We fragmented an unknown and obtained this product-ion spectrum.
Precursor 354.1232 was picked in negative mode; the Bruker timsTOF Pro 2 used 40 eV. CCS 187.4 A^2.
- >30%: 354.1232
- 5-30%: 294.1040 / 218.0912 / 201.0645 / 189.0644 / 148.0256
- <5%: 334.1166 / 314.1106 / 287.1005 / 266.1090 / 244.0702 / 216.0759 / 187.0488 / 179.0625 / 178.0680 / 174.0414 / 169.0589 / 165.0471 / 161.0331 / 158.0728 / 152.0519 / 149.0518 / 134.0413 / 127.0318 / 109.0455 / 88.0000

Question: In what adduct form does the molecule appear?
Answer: [M-H]-
Question: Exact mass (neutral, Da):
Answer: 355.1308
Question: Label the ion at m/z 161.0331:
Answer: C6H4F3N2-
Question: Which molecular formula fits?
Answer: C17H17F4N3O
Question: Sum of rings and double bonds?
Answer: 9
Question: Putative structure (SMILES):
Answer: Cc1ccc(F)cc1C(=O)N1CCCC(c2ncc(C(F)(F)F)[nH]2)C1
